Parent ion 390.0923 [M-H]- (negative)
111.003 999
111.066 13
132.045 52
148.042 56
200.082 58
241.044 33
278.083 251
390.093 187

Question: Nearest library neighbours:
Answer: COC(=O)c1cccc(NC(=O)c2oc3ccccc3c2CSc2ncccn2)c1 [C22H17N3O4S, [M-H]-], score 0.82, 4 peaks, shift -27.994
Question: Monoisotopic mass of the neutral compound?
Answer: 391.0991
Question: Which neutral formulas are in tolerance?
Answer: C21H17N3O3S (+1.3 ppm), C10H20Cl2F5N5O (+7.8 ppm), C12H24F2N3O3PS2 (+7.9 ppm); 156 CHNOPSFCl formulas within 10 ppm
Question: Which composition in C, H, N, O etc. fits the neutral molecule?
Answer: C21H17N3O3S
Question: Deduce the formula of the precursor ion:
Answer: C21H16N3O3S-
Question: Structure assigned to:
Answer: N-(2-hydroxy-4-methylphenyl)-3-[(pyrimidin-2-ylsulfanyl)methyl]-1-benzofuran-2-carboxamide
Question: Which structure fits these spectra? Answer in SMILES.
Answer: Cc1ccc(NC(=O)c2oc3ccccc3c2CSc2ncccn2)c(O)c1
Question: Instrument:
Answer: Bruker timsTOF Pro 2
Question: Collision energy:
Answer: 20 eV
Question: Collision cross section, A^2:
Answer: 195.2
